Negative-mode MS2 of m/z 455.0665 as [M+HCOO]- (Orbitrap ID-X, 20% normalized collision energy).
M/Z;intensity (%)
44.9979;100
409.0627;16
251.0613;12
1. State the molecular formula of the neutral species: C17H16F2N4O2S2
2. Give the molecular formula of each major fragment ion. 409.0627 C17H15F2N4O2S2-
3. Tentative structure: O=S(=O)(c1cccn2c(SCc3cc(F)cc(F)c3)nnc12)N1CCCC1
4. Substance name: 1-[(3-{[(3,5-DIFLUOROPHENYL)METHYL]SULFANYL}-[1,2,4]TRIAZOLO[4,3-A]PYRIDIN-8-YL)SULFONYL]PYRROLIDINE
